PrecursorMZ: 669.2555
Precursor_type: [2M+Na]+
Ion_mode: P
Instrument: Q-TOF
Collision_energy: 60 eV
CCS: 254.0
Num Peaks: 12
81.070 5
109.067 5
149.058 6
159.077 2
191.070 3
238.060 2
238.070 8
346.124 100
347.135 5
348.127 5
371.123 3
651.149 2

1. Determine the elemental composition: C17H19F2NO3
2. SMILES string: O=C(O)CCN(Cc1ccc(F)c(F)c1)C(=O)C1C2CCCC21
